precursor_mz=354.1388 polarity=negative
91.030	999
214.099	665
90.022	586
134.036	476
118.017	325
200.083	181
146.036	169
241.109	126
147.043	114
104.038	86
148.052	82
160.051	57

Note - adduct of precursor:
[M-H]-
Write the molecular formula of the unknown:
C18H21N5OS
Major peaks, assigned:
214.099 C12H12N3O-, 91.030 C5H3N2-, 90.022 C5H2N2-
Which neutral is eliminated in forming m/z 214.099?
C6H8N2S
Which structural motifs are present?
amide; tertiary amine; nitrile; piperidine; thiazole
Output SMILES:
CN(Cc1nccs1)C1CC12CCN(C(=O)c1cc(C#N)c[nH]1)CC2
Instrument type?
Bruker timsTOF Pro 2
Collision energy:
60 eV
Collision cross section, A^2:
193.8
